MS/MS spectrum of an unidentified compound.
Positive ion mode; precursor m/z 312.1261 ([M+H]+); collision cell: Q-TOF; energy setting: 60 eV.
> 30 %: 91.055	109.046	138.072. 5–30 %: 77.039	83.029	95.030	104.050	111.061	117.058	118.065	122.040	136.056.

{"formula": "C16H14FN5O", "smiles": "c1cc(C)c(NC(=O)Cn2nnc(-c3ccccc3)n2)cc1F"}
